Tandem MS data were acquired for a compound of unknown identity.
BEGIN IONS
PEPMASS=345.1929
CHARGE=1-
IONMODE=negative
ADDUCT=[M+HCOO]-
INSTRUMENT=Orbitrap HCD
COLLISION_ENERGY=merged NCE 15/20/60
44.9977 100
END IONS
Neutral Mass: 300.1950
Precursor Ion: C18H25N4O3-
Formula: C17H24N4O
Rdbe: 8
Groups: urea; benzene ring; imidazole
Smiles: Cc1ccc2c(c1)nc(CNC(=O)NCC1CCCC1)n2C
